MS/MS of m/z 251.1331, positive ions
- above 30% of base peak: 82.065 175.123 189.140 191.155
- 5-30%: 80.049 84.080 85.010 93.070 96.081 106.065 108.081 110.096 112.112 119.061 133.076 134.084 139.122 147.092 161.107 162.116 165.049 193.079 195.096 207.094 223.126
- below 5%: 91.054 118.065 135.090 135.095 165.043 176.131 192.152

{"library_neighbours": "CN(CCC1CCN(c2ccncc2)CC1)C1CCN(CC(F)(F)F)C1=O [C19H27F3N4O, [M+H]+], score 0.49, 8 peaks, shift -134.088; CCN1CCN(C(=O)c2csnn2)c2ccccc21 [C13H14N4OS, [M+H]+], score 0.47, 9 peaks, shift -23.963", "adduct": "[M+H-H2O]+", "neutral_mass": "268.1358", "candidate_formulas": "C13H26Cl2O (+1.2 ppm), C9H21FN4O2S (-2.0 ppm), C12H20N4OS (+2.3 ppm), C13H21N2O2P (+8.7 ppm); 16 CHNOPSFCl formulas within 10 ppm", "formula": "C12H20N4OS", "fragments": "112.112 C7H14N+; 110.096 C7H12N+; 82.065 C5H8N+", "groups": "amide; primary amine; piperidine", "smiles": "CCc1nnsc1C(=O)N1CCCCC1C(C)N", "instrument": "Bruker timsTOF Pro 2", "collision_energy": "40 eV", "ccs": "154.8"}
